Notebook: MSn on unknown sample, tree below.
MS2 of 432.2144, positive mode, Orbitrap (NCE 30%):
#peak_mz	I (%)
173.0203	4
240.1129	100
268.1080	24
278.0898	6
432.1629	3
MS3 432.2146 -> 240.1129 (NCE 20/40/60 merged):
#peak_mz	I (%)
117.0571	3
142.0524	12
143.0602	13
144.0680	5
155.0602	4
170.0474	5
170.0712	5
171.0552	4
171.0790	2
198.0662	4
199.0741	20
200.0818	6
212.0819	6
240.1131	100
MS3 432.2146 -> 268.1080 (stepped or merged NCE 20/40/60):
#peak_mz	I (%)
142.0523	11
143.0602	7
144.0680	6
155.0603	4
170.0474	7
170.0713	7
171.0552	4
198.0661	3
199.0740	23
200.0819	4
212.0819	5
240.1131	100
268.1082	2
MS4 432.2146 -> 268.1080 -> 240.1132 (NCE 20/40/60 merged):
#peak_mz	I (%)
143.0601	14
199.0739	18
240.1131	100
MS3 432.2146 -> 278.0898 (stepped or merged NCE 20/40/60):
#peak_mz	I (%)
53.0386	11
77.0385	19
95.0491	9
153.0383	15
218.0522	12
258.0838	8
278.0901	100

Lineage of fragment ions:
C23H26N7O2+ -(C9H12N4O)-> C14H14N3O+
C23H26N7O2+ -(C8H12N4)-> C15H14N3O2+ -(CO)-> C14H14N3O+
- So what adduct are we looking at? [M+H]+
- what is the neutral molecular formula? C23H25N7O2
- Give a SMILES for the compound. CCC(C(=O)N1CCN(c2ncccn2)CC1)n1c2ccccc2c2cnn(C)c(=O)c21
- Which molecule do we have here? 3-METHYL-5-{1-OXO-1-[4-(PYRIMIDIN-2-YL)PIPERAZIN-1-YL]BUTAN-2-YL}-3H,4H,5H-PYRIDAZINO[4,5-B]INDOL-4-ONE
